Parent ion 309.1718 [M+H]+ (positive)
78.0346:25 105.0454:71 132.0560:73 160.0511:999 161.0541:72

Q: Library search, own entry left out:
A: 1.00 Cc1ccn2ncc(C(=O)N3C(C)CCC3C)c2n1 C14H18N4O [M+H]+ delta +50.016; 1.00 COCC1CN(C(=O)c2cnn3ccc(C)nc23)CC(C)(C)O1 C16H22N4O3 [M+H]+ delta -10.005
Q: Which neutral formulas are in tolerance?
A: C10H22ClFN8 (+1.7 ppm), C18H20N4O (+2.6 ppm), C10H21F5N4O (+3.2 ppm), C15H26F2O2S (+7.7 ppm); 24 CHNOPSFCl formulas within 10 ppm
Q: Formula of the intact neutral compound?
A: C18H20N4O
Q: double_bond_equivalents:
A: 11
Q: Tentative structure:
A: CCc1ccc(NC(=O)c2cnn3ccc(C)nc23)cc1CC
Q: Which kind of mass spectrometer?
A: Bruker timsTOF Pro 2
Q: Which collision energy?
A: 20/40/60 eV combined
Q: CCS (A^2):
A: 178.8
